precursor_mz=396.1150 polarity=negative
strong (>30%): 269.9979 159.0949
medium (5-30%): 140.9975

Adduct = [M-H]-
Formula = C18H24ClN3O3S
Smiles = COc1ccc(Cl)cc1NC(=O)CC1SC(=NC(C)C)N(C(C)C)C1=O
Instrument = Orbitrap ID-X
Collision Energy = merged NCE 15/20/60
